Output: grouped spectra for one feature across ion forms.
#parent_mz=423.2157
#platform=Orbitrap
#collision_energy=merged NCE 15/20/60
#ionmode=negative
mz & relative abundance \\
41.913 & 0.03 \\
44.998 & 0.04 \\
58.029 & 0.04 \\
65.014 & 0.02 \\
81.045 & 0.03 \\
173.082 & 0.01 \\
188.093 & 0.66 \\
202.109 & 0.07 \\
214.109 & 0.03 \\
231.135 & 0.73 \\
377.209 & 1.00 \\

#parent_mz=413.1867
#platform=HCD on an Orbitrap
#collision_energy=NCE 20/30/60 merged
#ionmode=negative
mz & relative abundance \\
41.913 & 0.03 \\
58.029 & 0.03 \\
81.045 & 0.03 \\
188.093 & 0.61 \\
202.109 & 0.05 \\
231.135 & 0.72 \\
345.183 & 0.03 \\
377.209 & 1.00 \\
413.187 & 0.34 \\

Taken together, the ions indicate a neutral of 378.2175 from 423.2157 as [M+HCOO]-; 378.2173 from 413.1867 as [M+Cl]-.
Question: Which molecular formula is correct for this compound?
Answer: C21H26N6O
Question: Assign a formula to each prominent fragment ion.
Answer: from the [M+HCOO]- precursor, 377.209 C21H25N6O-; 231.135 C11H15N6-; 214.109 C11H12N5-; 81.045 C4H5N2-; 58.029 C2H4NO-
Question: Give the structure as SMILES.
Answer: Cc1nc(NCCNC(=O)CCCc2ccccc2)cc(-n2ccnc2C)n1
